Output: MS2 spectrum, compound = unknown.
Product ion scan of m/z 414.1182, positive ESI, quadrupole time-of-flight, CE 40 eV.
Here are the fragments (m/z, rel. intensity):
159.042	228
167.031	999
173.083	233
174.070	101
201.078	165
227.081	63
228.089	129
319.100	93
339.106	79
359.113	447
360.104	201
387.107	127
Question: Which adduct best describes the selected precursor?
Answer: [M+H]+
Question: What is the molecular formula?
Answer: C20H14F3N5O2
Question: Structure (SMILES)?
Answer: O=C(Cc1cccc(C(F)(F)F)c1)Nc1ccc(-n2ncc3c(=O)[nH]cnc32)cc1
